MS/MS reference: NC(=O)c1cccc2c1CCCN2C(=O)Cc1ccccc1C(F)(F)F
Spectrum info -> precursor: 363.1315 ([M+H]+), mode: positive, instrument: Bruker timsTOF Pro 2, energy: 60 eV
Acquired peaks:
**dominant (>30%)** 159.0421,204.0819,217.0875,218.0857,219.0920,230.0971,232.0761,247.0870
Collision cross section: 176.5
